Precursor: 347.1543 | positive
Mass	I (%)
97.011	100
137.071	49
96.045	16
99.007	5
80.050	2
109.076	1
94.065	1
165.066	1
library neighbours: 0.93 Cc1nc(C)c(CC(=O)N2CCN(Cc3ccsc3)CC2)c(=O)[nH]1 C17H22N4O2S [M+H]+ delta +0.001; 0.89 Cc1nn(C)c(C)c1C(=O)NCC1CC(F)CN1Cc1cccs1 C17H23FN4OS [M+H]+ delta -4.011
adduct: [M+H]+
formula: C17H22N4O2S
fragments: 137.071 C7H9N2O+; 97.011 C5H5S+; 96.045 C5H6NO+
smiles: c1(C)nc(C)c(CC(=O)N2CCN(Cc3cccs3)CC2)c(=O)[nH]1
instrument: Bruker timsTOF Pro 2
collision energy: 60 eV
ccs: 177.5
